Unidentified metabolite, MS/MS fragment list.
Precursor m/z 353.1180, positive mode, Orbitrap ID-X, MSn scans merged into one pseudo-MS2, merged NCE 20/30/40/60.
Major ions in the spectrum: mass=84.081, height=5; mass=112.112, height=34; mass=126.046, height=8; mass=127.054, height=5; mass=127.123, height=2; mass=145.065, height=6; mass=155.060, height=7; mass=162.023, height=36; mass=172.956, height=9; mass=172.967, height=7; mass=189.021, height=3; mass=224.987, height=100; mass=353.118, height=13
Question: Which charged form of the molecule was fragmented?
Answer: [M+H]+
Question: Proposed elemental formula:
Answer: C18H22Cl2N2O
Question: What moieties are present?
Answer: secondary amine, tertiary amine, benzene ring, pyrrolidine, furan, aryl chloride
Question: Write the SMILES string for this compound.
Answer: CCN1CCCC1CNCc1ccc(-c2cc(Cl)ccc2Cl)o1
